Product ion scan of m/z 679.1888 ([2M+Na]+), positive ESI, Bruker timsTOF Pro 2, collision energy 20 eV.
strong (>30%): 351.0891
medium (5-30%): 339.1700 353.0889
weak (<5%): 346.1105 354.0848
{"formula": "C16H16N4O2S", "precursor_ion": "C32H32N8NaO4S2+"}
